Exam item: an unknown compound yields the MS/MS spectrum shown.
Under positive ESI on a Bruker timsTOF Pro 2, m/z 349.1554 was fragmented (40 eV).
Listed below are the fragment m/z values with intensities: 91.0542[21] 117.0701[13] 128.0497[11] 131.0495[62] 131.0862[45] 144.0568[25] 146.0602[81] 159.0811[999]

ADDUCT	[M+H]+
FORMULA	C21H20N2O3
SMILES	Cc1c(C(C)NC(=O)C2CC(=O)Nc3ccccc32)oc2ccccc12
